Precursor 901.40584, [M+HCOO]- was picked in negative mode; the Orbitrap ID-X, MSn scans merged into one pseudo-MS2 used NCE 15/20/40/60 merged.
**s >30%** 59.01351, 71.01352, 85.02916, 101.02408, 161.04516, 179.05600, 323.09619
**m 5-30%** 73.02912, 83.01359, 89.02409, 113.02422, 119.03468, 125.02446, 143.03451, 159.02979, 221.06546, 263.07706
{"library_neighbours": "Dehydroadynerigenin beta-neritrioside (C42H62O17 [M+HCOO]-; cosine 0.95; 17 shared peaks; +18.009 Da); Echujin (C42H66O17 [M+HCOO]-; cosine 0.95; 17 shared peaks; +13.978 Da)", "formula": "C42H64O18", "precursor_ion": "C43H65O20-", "diagnostic_ions": "113.02422 = hexuronic-acid or hexose ring fragment, 59.01351 = acetate or sugar cross-ring ion", "class": "Organic oxygen compounds > Organooxygen compounds > Carbohydrates and carbohydrate conjugates", "np_class": "Terpenoids > Steroids > Cardenolides", "smiles": "C=C1C(C2=CC(=O)OC2)CCC2(O)C1CC1C2CCC2CC(OC3OC(C)C(OC4OC(COC5OC(CO)C(O)C(O)C5O)C(O)C(O)C4O)C(OC)C3O)CCC21C"}
